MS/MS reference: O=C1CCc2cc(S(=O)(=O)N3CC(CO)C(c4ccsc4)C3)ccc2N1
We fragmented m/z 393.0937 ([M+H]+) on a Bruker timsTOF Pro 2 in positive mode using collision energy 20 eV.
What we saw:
149.0424:138 166.0692:124 182.0639:115 210.0226:825 239.0493:136 375.0842:122 393.0949:999
Collision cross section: 192.5
